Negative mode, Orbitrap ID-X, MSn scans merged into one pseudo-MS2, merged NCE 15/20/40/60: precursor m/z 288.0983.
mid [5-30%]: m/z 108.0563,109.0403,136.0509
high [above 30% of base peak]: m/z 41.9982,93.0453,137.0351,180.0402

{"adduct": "[M-H]-", "neutral_mass": "289.1063", "precursor_ion": "C14H14N3O4-", "fragments": "180.0402 C7H6N3O3-; 137.0351 C6H5N2O2-; 41.9982 CNO-", "diagnostic_ions": "41.9982 = cyanate", "formula": "C14H15N3O4", "rdbe": "9", "class": "Amino acids, peptides, and analogues", "groups": "carboxylic acid; carbamate; benzene ring; imidazole", "name": "Z-His-OH", "smiles": "c1ncc(CC(NC(=O)OCc2ccccc2)C(=O)O)[nH]1"}
